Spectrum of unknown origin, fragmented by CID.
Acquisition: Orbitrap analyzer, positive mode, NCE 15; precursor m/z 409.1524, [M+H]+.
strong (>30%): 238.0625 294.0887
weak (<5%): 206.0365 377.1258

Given [M+H]+, one obtains M = 409.1524 - 1.0073 = 408.1451 Da.
At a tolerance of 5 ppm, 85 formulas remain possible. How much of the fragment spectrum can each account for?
C20H25ClN2O5 -0.2 ppm, 100%
C19H25N2O6P +0.2 ppm, 100%
C18H21FN4O6 +1.5 ppm, 100%
Both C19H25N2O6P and C20H25ClN2O5 rationalize the MS/MS pattern to the same extent, and the correct formula is C20H25ClN2O5 (-0.2 ppm, RDBE 9).
Top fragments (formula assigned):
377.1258 C19H22ClN2O4+, loss of methanol (CH4O)
294.0887 C15H17ClNO3+, loss of C5H9NO2
238.0625 C12H13ClNO2+, loss of C8H13NO3
Q: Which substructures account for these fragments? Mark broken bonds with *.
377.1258 *C(=O)C1=C(C)NC(COCCN)=C(C(=O)OCC)C1c1ccccc1Cl
294.0887 *C(COCCN)=C(C(=O)OCC)C(*)c1ccccc1Cl
238.0625 *NC(C)=C(C(=O)OC)C(*)c1ccccc1Cl
The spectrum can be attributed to Levamlodipine, C20H25ClN2O5, CCOC(=O)C1=C(COCCN)NC(C)=C(C(=O)OC)C1c1ccccc1Cl.
